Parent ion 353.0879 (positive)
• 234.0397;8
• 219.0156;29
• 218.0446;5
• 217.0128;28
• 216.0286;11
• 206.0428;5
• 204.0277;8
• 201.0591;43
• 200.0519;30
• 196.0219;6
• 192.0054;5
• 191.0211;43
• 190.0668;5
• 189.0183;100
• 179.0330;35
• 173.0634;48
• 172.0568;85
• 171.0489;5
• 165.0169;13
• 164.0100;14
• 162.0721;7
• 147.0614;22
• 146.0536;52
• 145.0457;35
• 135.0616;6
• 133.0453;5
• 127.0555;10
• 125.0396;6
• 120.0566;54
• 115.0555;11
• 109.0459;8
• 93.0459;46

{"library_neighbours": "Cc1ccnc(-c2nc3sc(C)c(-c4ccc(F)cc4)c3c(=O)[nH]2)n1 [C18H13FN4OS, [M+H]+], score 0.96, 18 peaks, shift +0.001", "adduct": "[M+H]+", "formula": "C18H13FN4OS", "fragments": "109.0459 C7H6F+", "smiles": "c1nc(-c2nc3sc(C)c(-c4ccc(F)cc4)c3c(=O)[nH]2)cnc1C", "instrument": "Bruker timsTOF Pro 2", "collision_energy": "60 eV", "ccs": "179.8"}
